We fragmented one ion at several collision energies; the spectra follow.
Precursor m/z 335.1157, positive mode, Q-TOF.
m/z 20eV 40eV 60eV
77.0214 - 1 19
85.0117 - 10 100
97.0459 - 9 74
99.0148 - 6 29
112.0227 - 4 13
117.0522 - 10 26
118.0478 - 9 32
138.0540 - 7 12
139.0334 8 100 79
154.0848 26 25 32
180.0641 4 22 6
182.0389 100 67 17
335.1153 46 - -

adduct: [M+H]+
fragments: 182.0389 C7H8N3OS+, 180.0641 C7H9F3NO+, 154.0848 C6H11F3N+, 138.0540 C5H7F3N+, 118.0478 C5H6F2N+, 117.0522 C6H7F2+, 77.0214 C3H3F2+
formula: C13H17F3N4OS
smiles: C1CC1c1nnc(CNC(=O)N2CCC(C(F)(F)F)CC2)s1
